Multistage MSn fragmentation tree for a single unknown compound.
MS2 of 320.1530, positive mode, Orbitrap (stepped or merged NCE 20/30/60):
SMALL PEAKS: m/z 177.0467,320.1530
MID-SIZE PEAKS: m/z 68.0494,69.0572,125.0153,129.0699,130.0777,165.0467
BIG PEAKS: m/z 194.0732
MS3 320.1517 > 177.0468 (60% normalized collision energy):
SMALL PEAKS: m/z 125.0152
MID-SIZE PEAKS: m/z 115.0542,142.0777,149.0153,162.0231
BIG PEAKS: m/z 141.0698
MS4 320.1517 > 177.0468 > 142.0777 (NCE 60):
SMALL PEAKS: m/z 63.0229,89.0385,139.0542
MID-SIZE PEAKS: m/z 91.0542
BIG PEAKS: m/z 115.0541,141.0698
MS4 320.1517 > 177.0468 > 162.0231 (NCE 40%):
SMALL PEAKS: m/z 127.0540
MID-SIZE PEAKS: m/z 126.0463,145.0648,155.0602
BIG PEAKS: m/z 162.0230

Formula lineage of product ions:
C17H23ClN3O+ -(C6H13N3O)-> C11H10Cl+ -(Cl)-> C11H10+
C17H23ClN3O+ -(C6H13N3O)-> C11H10Cl+ -(CH3)-> C10H7Cl+
1. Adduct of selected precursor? [M+H]+
2. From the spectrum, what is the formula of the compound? C17H22ClN3O
3. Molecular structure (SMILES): CC(C)(C)c1nnc(CN2CCCC2c2ccccc2Cl)o1
